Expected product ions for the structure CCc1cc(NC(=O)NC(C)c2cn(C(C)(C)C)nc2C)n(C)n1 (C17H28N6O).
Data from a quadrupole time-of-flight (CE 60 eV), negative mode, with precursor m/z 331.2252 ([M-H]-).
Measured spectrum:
94.0407 97 C4H4N3-
95.0605 29 C5H7N2-
109.0644 999
122.0727 105 C6H8N3-
124.0879 258 C6H10N3-
